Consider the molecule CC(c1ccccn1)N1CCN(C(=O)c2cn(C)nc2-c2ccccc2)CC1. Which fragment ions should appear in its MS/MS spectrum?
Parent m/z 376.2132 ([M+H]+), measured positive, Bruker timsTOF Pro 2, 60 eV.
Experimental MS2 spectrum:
>30%: m/z 185.0717 [C11H9N2O+]
5-30%: m/z 144.0454 116.0504 [C8H6N+] 142.0537 [C9H6N2+] 130.0664 [C9H8N+] 128.0583
<5%: m/z 130.0297 158.0605
Collision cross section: 190.6
